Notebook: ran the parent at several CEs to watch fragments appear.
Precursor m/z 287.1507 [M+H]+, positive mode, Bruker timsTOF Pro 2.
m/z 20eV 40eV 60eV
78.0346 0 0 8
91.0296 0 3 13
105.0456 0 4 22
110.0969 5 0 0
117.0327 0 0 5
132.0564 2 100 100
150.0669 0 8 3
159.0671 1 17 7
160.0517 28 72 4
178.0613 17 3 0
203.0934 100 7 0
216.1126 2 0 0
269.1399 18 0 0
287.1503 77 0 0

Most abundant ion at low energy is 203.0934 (C10H11N4O+); at high energy it is 132.0564 (C7H6N3+).
Question: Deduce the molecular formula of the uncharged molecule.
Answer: C15H18N4O2
Question: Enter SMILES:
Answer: C1CC1C1CN(C(=O)c2ccnc3c2ncn3C)CCO1
